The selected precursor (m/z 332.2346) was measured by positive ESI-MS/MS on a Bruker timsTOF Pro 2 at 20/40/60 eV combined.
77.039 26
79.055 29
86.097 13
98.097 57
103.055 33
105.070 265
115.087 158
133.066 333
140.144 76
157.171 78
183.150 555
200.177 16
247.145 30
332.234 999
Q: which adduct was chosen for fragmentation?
[M+H]+
If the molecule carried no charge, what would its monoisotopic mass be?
331.2260
Give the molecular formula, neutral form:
C19H29N3O2
Formula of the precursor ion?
C19H30N3O2+
Top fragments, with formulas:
183.150 C10H19N2O+; 133.066 C9H9O+; 105.070 C8H9+
How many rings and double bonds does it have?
7
Propose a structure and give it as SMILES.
C(NC(=O)NC1CCOc2ccccc21)C(C)CN1CCCCC1
